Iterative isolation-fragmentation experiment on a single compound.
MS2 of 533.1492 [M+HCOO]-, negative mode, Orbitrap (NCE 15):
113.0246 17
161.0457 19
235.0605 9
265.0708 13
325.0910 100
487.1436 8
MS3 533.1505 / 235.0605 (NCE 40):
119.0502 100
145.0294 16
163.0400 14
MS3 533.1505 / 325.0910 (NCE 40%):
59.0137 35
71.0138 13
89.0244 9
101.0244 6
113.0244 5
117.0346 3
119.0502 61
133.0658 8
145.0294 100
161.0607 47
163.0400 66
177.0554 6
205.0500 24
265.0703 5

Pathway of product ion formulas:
C22H29O15-, minus C10H18O10 gives C12H11O5-
C22H29O15-, minus C7H12O7 gives C15H17O8-
FORMULA	C21H28O13
SMILES	O=C(C=Cc1ccc(O)cc1)OCC1OC(O)C(OC2OC(CO)C(O)C(O)C2O)C(O)C1O
